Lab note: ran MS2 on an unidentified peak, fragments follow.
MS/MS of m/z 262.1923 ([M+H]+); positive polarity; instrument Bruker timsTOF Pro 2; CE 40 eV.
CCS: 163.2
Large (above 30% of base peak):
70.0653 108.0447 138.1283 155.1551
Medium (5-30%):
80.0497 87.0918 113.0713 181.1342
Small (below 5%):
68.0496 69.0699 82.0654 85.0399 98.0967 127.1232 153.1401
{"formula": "C15H23N3O", "smiles": "Cc1cc[nH]c1C(=O)NC1CCN(C2CCCC2)C1", "name": "N-(1-cyclopentylpyrrolidin-3-yl)-3-methyl-1H-pyrrole-2-carboxamide"}
